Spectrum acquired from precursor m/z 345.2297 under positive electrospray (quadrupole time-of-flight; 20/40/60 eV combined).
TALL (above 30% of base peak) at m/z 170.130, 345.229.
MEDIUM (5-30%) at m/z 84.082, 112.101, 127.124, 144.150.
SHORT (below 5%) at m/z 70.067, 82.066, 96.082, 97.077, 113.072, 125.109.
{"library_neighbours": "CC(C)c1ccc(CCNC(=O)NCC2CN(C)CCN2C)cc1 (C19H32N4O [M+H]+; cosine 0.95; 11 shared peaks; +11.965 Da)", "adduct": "[M+H]+", "candidate_formulas": "C9H29FN10OS (-1.8 ppm), C10H30FN8O2P (+3.2 ppm), C13H30F2N4O4 (-3.2 ppm), C19H28N4O2 (+3.5 ppm); 21 CHNOPSFCl formulas within 10 ppm", "formula": "C19H28N4O2", "fragments": "170.130 C8H16N3O+, 144.150 C7H18N3+, 127.124 C7H15N2+", "smiles": "C#CCOc1ccc(CCNC(=O)NCC2CN(C)CCN2C)cc1"}
